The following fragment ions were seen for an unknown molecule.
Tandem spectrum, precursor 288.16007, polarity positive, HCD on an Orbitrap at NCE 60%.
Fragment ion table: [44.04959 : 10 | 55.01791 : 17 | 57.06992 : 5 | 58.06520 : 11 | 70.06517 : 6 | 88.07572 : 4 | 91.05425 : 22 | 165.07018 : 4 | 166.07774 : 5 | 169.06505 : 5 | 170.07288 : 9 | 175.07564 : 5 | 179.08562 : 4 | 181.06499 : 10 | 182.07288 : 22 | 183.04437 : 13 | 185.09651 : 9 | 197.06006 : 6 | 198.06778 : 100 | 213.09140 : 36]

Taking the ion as [M+H]+, the neutral mass is 288.16007 - 1.0073 = 287.1528 Da.
Accurate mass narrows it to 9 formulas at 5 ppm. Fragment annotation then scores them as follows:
C9H23ClFN5O2 +1.3 ppm, 26%
C8H23FN5O3P +1.9 ppm, 43%
C17H21NO3 +2.3 ppm, 88%
C7H19F2N7O3 +3.7 ppm, 69%
Best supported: C17H21NO3, mass error +2.3 ppm, RDBE 8.
Key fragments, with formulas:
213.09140 C14H13O2+, loss of C3H9NO
198.06778 C13H10O2+, loss of C4H12NO
182.07288 C13H10O+, loss of C4H12NO2
91.05425 C7H7+, loss of C10H15NO3; benzyl/tropylium
55.01791 C3H3O+, loss of C14H19NO2
These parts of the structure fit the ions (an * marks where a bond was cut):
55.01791 *C=CC(*)O
Biosynthetic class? Alkaloids; Tyrosine alkaloids; Amarylidaceae alkaloids
Taxa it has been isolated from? Narcissus confusus, Lycoris sanguinea, Lycoris radiata, among others
The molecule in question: galanthamine (C17H21NO3), SMILES C1=CC23CCN(C)Cc4ccc(OC)c(c42)OC3CC1O.
